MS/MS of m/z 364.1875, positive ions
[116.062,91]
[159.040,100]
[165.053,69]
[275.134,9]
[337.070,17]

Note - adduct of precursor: [M+H-NH3]+
Formula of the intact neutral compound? C21H27F3N2O
Degrees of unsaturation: 8
Report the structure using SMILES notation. NC1CCC2(CC1)CC2C(=O)N1CCC(c2ccc(C(F)(F)F)cc2)CC1
MS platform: Bruker timsTOF Pro 2
Energy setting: 60 eV
CCS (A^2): 212.4
